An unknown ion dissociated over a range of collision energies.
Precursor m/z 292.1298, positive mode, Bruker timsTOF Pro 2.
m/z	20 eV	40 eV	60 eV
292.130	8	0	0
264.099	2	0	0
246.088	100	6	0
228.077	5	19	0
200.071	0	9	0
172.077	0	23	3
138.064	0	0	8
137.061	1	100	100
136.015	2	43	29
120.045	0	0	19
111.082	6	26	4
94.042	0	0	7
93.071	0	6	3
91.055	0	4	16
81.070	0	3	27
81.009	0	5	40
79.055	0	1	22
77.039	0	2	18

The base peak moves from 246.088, C12H12N3O3+, at the lowest energy to 137.061, C8H9O2+, at the highest.
ADDUCT: [M+H]+
FORMULA: C14H17N3O4
SMILES: O=C(OCC)c1cc(NC(=O)c2cc(C)c(CC)o2)[nH]n1
